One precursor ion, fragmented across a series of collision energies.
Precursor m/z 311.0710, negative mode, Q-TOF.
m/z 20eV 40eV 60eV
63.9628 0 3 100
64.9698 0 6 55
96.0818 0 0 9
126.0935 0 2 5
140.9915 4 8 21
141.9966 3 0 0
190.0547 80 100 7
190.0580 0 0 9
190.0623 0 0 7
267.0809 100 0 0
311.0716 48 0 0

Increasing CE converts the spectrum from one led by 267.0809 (C12H15N2O3S-) to one led by 63.9628 (O2S-).
1. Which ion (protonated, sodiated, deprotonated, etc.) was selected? [M-H]-
2. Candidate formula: C13H16N2O5S
3. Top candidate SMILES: CC12COCC1CN(S(=O)(=O)c1ccc(C(=O)O)nc1)C2
4. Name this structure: 5-({3a-methyl-hexahydro-1H-furo[3,4-c]pyrrol-5-yl}sulfonyl)pyridine-2-carboxylic acid
